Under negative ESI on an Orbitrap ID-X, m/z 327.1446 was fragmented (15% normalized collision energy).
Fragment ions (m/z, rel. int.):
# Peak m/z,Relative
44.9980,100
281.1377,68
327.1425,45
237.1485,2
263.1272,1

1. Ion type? [M+HCOO]-
2. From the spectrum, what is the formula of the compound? C15H22O5
3. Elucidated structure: CC1(CO)CC2C(O)C3=C(CC(C)(O)C2C1)C(=O)OC3
4. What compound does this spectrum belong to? Lactarorufin B
5. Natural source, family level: Russulaceae
